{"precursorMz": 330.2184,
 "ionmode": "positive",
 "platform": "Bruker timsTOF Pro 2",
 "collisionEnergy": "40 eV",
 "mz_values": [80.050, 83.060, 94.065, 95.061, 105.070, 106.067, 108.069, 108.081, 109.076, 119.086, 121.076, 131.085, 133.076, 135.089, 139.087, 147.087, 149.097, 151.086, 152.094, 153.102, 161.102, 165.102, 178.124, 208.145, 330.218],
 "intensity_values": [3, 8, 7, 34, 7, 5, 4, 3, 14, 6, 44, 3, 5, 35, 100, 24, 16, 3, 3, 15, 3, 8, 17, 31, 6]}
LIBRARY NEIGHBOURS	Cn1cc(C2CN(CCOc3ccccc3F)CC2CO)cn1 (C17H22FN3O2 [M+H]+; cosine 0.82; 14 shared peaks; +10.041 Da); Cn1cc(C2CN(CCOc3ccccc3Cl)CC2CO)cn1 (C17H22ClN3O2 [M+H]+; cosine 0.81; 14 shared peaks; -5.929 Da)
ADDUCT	[M+H]+
CANDIDATE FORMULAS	C16H28FN3O3 (-1.1 ppm), C19H27N3O2 (+2.4 ppm), C18H32ClNO2 (-3.1 ppm), C12H24FN9O (+7.1 ppm); 20 CHNOPSFCl formulas within 10 ppm
FORMULA	C19H27N3O2
FRAGMENTS	139.087 C7H11N2O+; 121.076 C7H9N2+; 95.061 C5H7N2+
GROUPS	alcohol; tertiary amine; benzene ring; pyrrolidine; pyrazole
SMILES	Cc1ccc(C)c(OCCN2CC(CO)C(c3cnn(C)c3)C2)c1
NAME	[(3S,4R)-1-[2-(2,5-dimethylphenoxy)ethyl]-4-(1-methyl-1H-pyrazol-4-yl)pyrrolidin-3-yl]methanol
